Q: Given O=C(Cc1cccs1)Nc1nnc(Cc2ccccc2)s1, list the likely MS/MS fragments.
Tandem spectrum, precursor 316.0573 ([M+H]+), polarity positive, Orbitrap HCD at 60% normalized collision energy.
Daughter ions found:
strong (>30%): 75.001 91.054 [C7H7+] 97.010 [C5H5S+] 114.012 [C3H4N3S+] 192.059 [C9H10N3S+]
medium (5-30%): 58.995 139.991 [C4H2N3OS+] 218.038 [C10H8N3OS+]
